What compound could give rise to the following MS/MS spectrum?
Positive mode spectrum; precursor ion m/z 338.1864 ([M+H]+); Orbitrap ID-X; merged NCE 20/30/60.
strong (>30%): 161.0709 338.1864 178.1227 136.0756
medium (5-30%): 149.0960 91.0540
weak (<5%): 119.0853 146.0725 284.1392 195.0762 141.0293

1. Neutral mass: 337.1790
2. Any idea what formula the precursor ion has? C20H24N3O2+
3. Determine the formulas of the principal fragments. 178.1227 C11H16NO+; 161.0709 C9H9N2O+; 149.0960 C10H13O+
4. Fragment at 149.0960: C10H13O+
5. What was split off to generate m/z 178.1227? C9H8N2O
6. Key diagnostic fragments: 91.0540 = benzyl/tropylium
7. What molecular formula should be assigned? C20H23N3O2
8. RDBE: 11
9. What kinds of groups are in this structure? methoxy, urea, benzene ring, pyridine
10. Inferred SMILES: COc1ccc2c(c1)CCN(C(=O)Nc1ccc3c(n1)CCC3)CC2
